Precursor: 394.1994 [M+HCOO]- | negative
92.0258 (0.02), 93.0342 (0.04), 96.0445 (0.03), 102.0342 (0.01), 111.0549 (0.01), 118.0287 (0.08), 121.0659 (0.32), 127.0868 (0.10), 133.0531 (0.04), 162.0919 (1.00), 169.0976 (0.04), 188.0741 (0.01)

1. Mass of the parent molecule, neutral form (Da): 349.2002
2. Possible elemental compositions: C18H27N3O4 (+3.0 ppm), C18H28ClN5 (-6.1 ppm), C11H24FN9O3 (+7.4 ppm), C16H26F3N3O2 (+10.0 ppm); 29 CHNOPSFCl formulas within 10 ppm
3. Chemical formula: C18H27N3O4
4. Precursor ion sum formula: C19H28N3O6-
5. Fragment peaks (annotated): 162.0919 C10H12NO-, 127.0868 C6H11N2O-, 121.0659 C8H9O-
6. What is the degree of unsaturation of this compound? 7
7. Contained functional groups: lactam; methoxy; urea; benzene ring
8. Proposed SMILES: CCOc1ccc(C(COC)NC(=O)NC2CCC(=O)N(C)C2)cc1
9. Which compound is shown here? 3-[1-(4-ethoxyphenyl)-2-methoxyethyl]-1-(1-methyl-6-oxopiperidin-3-yl)urea
10. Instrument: Bruker timsTOF Pro 2
11. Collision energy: 40 eV
12. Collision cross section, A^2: 218.0
